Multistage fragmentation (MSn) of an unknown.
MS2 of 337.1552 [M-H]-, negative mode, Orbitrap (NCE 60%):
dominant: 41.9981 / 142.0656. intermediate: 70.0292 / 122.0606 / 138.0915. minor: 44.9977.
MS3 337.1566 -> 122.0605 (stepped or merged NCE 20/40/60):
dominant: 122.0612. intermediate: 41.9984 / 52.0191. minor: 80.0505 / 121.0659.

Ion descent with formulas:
C20H21N2O3- -(C13H13NO2)-> C7H8NO-
- what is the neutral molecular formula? C20H22N2O3
- Predicted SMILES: O=C(O)C12CCC(C(=O)NCCc3cnc4ccccc4c3)(CC1)C2
